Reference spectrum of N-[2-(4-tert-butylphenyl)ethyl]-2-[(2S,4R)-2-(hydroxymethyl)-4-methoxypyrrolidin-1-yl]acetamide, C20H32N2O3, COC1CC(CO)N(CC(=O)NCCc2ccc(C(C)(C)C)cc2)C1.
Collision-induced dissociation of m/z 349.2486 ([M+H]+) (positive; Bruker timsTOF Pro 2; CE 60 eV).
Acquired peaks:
m/z 68.0499 / 0.03, 70.0656 / 0.04, 80.0501 / 0.03, 82.0656 / 0.14, 83.0495 / 0.18, 84.0812 / 0.13, 86.0604 / 0.57, 94.0653 / 0.11, 112.0760 / 0.29, 114.0911 / 0.04, 131.0850 / 0.02, 144.1025 / 1.00.
CCS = 188.7
